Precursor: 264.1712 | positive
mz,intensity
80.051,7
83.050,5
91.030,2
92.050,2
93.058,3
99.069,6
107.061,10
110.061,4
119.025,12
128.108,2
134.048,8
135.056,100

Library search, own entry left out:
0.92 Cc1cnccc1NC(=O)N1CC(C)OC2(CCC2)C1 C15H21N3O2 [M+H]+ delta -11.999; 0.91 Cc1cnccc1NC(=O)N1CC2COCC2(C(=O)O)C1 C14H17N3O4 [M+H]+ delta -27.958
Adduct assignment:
[M+H]+
Which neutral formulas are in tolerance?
C14H21N3O2 (+2.1 ppm), C11H22FN3O3 (-2.3 ppm), C9H22ClN7 (+5.3 ppm); 7 CHNOPSFCl formulas within 10 ppm
Determine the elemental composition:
C14H21N3O2
Annotate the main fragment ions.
135.056 C7H7N2O+, 134.048 C7H6N2O+, 119.025 C6H3N2O+, 107.061 C6H7N2+, 80.051 C5H6N+
Proposed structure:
CCN(CC1CCCO1)C(=O)Nc1ccncc1C
Which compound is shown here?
3-ethyl-1-(3-methylpyridin-4-yl)-3-[(oxolan-2-yl)methyl]urea
MS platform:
Bruker timsTOF Pro 2
CE:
60 eV
Collision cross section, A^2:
162.0
